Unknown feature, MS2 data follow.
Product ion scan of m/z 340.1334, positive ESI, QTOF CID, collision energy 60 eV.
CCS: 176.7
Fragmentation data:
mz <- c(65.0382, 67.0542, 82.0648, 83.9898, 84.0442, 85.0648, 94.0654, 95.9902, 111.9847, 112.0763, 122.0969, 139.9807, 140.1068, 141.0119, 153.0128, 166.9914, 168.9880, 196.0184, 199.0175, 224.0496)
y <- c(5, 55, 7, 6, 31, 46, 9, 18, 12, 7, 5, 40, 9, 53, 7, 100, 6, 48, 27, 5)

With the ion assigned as [M+H]+, the free molecule has mass 340.1334 - 1.0073 = 339.1261.
Formula: C15H21N3O4S, +2.5 ppm, RDBE 7 (one of 59 candidates at 10 ppm).
The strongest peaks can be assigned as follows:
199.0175 C7H7N2O3S+, loss of C8H15NO
166.9914 C6H3N2O2S+, loss of C9H19NO2
141.0119 C5H5N2OS+, loss of C10H17NO3
139.9807 C5H2NO2S+, loss of C10H20N2O2
111.9847 C4H2NOS+, loss of C11H20N2O3
95.9902 C4H2NS+, loss of C11H20N2O4
85.0648 C5H9O+, loss of C10H13N3O3S
84.0442 C4H6NO+, loss of C11H16N2O3S
67.0542 C5H7+, loss of C10H15N3O4S
Observed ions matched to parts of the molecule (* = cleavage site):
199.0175 *C(=O)Nc1snc(C)c1C(=O)OC
166.9914 *C(=O)Nc1snc(C)c1C(*)=O
95.9902 *c1snc(C)c1*
85.0648 *OC1CCCC1*
Confirmed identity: methyl 3-methyl-5-({octahydro-2H-cyclopenta[b][1,4]oxazepine-5-carbonyl}amino)-1,2-thiazole-4-carboxylate, C15H21N3O4S, COC(=O)c1c(C)nsc1NC(=O)N1CCCOC2CCCC21
